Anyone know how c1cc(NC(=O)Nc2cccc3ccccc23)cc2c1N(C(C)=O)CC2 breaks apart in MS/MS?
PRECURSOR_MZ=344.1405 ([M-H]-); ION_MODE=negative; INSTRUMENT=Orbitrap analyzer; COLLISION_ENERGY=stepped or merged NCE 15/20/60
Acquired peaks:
HIGH (30-100%):
142.0654 175.0868
MID (5-30%):
131.0607 344.1399
LOW (0-5%):
132.0685 159.0557
